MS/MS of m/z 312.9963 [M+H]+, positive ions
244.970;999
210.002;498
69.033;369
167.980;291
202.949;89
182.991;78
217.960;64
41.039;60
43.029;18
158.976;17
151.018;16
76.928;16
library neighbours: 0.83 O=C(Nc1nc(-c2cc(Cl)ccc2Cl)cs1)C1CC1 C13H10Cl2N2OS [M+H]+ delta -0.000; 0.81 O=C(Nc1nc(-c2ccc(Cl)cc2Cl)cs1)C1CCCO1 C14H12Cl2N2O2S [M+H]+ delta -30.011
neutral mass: 311.9891
formula: C13H10Cl2N2OS
groups: amide; benzene ring; thiazole; aryl chloride
smiles: O=C(Nc1nc(-c2ccc(Cl)c(Cl)c2)cs1)C1CC1
instrument: Orbitrap ID-X
collision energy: NCE 60%
